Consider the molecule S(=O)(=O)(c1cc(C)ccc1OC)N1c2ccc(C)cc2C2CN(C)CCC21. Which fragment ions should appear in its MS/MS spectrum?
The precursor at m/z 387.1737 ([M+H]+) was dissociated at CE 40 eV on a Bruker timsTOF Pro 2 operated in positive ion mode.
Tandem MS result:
TALL, > 30 % | 133.089, 144.081, 158.097, 159.104, 172.113, 187.124, 202.147
MEDIUM, 5–30 % | 82.065, 131.073, 132.080, 146.097, 170.098, 171.105, 173.107, 174.115, 201.140
Ion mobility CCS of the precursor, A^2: 189.0
